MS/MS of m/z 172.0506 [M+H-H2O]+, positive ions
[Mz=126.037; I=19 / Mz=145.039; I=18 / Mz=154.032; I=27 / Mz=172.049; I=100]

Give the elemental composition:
C9H7N3O2
Identify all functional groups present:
carboxylic acid; benzene ring
SMILES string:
O=C(O)c1ccccc1-n1cncn1
MS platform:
Orbitrap ID-X
Collision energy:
20% (normalized)
